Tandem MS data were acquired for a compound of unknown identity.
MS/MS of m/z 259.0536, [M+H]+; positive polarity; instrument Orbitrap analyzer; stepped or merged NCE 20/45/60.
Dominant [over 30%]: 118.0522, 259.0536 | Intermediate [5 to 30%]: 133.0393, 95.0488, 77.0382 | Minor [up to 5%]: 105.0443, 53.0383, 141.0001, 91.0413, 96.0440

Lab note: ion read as [M+H]+, so M = 259.0536 - 1.0073 = 258.0463 Da.
Formula: C13H10N2O2S, +0.1 ppm, RDBE 10 (one of 16 candidates at 5 ppm).
Consistent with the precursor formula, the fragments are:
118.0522 C7H6N2+, loss of C6H5O2S
77.0382 C6H5+, loss of C7H6N2O2S; phenyl
Which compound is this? 1-(Phenylsulfonyl)-4-azaindole, C13H10N2O2S, SMILES O=S(=O)(c1ccccc1)n1ccc2ncccc21.
